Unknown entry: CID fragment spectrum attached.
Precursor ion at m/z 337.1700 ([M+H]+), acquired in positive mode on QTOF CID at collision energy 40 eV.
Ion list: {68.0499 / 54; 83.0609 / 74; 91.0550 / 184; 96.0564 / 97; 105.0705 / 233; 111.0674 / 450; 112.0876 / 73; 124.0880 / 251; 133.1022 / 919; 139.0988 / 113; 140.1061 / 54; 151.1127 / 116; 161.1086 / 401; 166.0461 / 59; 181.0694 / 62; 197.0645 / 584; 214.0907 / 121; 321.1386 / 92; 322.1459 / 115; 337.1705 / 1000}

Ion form [M+H]+; neutral M computed as 337.1700 - 1.0073 = 336.1627.
Mass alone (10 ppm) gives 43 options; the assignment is C16H24N4O2S, error +2.2 ppm, RDBE 7.
Breaking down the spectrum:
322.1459 C15H22N4O2S+, loss of a methyl radical (CH3)
321.1386 C15H21N4O2S+, loss of CH4
214.0907 C10H16NO2S+, loss of C6H9N3
197.0645 C10H13O2S+, loss of C6H12N4
139.0988 C6H11N4+, loss of C10H14O2S
133.1022 C10H13+, loss of C6H12N4O2S
124.0880 C6H10N3+, loss of C10H15NO2S
111.0674 C4H7N4+, loss of C12H18O2S
96.0564 C4H6N3+, loss of C12H19NO2S
Q: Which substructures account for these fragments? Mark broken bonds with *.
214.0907 *NS(=O)(=O)c1ccc(C(C)(C)C)cc1
197.0645 *S(=O)(=O)c1ccc(C(C)(C)C)cc1
139.0988 *NCc1c(C)nnn1CC
133.1022 *c1ccc(C(C)(C)C)cc1
Correct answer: N(Cc1c(C)nnn1CC)S(=O)(=O)c1ccc(C(C)(C)C)cc1 with formula C16H24N4O2S
